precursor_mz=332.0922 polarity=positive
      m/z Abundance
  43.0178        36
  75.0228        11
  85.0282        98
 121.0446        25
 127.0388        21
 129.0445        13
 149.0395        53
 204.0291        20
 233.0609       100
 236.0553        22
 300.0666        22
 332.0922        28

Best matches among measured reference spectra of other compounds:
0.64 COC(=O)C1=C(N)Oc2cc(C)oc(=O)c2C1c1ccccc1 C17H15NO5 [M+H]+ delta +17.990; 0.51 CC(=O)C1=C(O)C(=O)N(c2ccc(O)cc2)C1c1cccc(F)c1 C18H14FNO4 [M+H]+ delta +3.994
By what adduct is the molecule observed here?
[M+H]+
Computed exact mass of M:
331.0856
Formula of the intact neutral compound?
C17H14FNO5
Fragment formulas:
300.0666 C16H11FNO4+, 236.0553 C11H10NO5+, 233.0609 C13H10FO3+, 204.0291 C10H6NO4+, 149.0395 C9H6FO+, 127.0388 C6H7O3+, 85.0282 C4H5O2+, 43.0178 C2H3O+
Tentative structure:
COC(=O)C1=C(N)Oc2cc(C)oc(=O)c2C1c1ccccc1F
Instrument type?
Orbitrap ID-X, MSn scans merged into one pseudo-MS2
Collision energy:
merged NCE 20/30/40/60
